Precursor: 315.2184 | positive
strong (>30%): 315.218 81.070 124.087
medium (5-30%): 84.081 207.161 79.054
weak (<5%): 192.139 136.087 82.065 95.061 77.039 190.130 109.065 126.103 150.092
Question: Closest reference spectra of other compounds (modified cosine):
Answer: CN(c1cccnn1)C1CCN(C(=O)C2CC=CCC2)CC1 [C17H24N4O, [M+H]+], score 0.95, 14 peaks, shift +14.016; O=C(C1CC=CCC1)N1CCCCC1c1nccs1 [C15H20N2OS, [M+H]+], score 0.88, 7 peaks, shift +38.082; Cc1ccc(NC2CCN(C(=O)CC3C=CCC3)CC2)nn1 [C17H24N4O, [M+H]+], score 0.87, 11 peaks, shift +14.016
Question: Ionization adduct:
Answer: [M+H]+
Question: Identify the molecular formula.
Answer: C18H26N4O
Question: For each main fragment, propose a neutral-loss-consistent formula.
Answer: 207.161 C11H19N4+; 124.087 C6H10N3+; 84.081 C5H10N+; 81.070 C6H9+; 79.054 C6H7+
Question: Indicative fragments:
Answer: 84.081 = tetrahydropyridinium (piperidine type)
Question: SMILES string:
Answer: Cc1ccc(N(C)C2CCN(C(=O)C3CC=CCC3)CC2)nn1
Question: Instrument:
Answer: Bruker timsTOF Pro 2
Question: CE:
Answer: 20/40/60 eV combined
Question: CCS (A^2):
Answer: 181.5
